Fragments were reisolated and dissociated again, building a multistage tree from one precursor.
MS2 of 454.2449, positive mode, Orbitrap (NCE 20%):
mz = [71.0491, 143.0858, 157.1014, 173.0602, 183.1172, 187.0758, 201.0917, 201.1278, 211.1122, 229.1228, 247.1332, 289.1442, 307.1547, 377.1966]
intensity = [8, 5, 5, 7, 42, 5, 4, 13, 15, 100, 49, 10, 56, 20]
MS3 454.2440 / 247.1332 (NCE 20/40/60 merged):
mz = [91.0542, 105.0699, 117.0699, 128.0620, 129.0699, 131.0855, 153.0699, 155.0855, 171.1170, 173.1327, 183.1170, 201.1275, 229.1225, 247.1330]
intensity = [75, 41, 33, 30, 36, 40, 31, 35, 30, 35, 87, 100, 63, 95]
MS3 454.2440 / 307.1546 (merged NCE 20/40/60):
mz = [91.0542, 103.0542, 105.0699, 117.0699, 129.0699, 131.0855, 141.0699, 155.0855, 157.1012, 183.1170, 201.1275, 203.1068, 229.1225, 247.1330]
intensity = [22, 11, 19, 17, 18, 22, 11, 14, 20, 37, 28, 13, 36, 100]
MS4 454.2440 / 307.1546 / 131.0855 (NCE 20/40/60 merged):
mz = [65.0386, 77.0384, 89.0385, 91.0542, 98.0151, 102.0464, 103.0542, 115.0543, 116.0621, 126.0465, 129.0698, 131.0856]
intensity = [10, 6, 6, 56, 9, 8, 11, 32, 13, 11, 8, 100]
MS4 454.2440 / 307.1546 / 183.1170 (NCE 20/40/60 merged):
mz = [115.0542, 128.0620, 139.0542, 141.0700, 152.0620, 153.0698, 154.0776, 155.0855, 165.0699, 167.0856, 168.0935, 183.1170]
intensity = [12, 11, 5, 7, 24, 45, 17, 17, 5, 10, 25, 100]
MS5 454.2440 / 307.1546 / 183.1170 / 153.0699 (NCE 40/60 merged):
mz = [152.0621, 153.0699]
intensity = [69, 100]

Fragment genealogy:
C23H36NO8+, minus C8H17NO5 gives C15H19O3+
C23H36NO8+, minus C6H13NO3 gives C17H23O5+, minus C7H12O5 gives C10H11+
Which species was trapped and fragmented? [M+NH4]+. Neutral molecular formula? C23H32O8. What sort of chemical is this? Terpene lactones. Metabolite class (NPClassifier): Terpenoids > Sesquiterpenoids > Germacrane sesquiterpenoids. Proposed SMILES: C=C1C(=O)OC2CC(COC(=O)C(C)C)=C(C(C)CCCOC(C)=O)C(OC(C)=O)C12. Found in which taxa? Eriophyllum lanatum.
